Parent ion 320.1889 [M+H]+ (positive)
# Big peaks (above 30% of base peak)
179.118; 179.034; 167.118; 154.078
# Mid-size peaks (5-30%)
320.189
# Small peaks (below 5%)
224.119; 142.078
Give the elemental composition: C16H22FN5O
What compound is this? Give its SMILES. CCc1ncnc(NCC2CCOC2c2cnn(CC)c2)c1F
Instrument: Bruker timsTOF Pro 2
Energy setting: 20 eV
Collision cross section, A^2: 175.2
